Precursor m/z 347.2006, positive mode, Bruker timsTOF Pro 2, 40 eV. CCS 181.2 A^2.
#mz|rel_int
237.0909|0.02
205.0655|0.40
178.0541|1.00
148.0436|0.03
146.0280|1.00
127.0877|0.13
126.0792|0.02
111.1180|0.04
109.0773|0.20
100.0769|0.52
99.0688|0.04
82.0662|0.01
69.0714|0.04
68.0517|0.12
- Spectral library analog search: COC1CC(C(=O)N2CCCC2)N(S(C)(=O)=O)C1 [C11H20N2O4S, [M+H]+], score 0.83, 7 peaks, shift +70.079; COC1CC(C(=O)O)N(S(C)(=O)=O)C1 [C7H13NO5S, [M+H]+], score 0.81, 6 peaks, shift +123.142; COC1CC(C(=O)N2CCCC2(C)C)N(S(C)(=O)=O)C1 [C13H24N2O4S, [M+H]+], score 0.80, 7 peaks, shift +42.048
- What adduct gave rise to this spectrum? [M+H]+
- Provide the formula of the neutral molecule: C16H30N2O4S
- formula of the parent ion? C16H31N2O4S+
- Can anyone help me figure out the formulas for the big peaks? 178.0541 C6H12NO3S+, 146.0280 C5H8NO2S+, 100.0769 C5H10NO+
- Functional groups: amide; methoxy; sulfonamide; pyrrolidine
- Proposed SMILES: C1CCCCC1C(C)N(C)C(=O)C1CC(OC)CN1S(C)(=O)=O
